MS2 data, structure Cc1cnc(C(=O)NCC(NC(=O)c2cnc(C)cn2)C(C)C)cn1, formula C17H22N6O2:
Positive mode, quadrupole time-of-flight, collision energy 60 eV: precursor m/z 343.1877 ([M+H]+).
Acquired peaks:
93.045 100
120.056 17
121.040 11
66.034 10
CCS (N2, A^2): 185.8
